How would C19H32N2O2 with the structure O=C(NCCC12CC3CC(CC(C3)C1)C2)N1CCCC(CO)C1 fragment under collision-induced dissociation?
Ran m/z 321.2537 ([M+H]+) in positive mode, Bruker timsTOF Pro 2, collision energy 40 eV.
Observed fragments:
- SMALL PEAKS [0-5%]: 142.087
- MID-SIZE PEAKS [5-30%]: 98.098; 135.118; 321.255
- BIG PEAKS [30-100%]: 116.108
